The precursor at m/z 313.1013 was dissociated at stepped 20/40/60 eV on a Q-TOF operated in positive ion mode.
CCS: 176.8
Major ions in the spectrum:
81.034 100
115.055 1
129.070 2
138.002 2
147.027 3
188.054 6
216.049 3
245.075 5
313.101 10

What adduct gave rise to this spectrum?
[M+H]+
Neutral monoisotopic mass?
312.0932
Elemental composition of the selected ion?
C17H17N2O2S+
Product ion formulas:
245.075 C13H13N2OS+; 216.049 C12H10NOS+; 188.054 C11H10NS+; 81.034 C5H5O+
Which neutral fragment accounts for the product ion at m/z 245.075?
C4H4O
What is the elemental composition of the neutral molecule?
C17H16N2O2S
Does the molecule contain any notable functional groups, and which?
amide; benzene ring; furan; thiazole
Any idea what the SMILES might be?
O=C(Cc1nc(Cc2ccccc2)cs1)NCc1ccco1
